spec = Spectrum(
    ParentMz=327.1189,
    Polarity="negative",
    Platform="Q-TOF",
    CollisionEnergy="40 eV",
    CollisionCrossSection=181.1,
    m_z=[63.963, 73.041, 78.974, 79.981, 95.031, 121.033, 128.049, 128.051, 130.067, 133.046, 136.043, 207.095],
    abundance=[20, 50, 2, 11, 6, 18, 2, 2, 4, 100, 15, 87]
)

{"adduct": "[M-H]-", "precursor_ion": "C15H20FN2O3S-", "formula": "C15H21FN2O3S", "name": "2-(butane-1-sulfonamido)-N-(4-fluoro-2,3-dihydro-1H-inden-1-yl)acetamide", "smiles": "CCCCS(=O)(=O)NCC(=O)NC1CCc2c(F)cccc21"}
